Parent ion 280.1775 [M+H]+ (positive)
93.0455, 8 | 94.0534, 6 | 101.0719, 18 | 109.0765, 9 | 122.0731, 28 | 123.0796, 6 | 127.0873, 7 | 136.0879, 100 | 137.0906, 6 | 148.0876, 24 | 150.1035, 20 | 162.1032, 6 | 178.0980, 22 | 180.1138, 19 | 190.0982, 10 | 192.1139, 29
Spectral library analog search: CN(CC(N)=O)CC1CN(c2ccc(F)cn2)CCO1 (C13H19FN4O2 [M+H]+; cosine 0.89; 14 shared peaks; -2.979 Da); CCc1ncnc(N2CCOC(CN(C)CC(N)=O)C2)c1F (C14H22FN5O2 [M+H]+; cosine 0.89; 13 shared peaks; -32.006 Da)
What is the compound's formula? C13H21N5O2
What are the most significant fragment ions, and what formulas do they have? 192.1139 C10H14N3O+, 178.0980 C9H12N3O+, 148.0876 C8H10N3+, 136.0879 C7H10N3+, 122.0731 C6H8N3+
Connectivity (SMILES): Cc1cc(N2CCOC(CN(C)CC(N)=O)C2)ncn1
Instrument: Bruker timsTOF Pro 2
Collision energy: 40 eV
CCS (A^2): 161.2
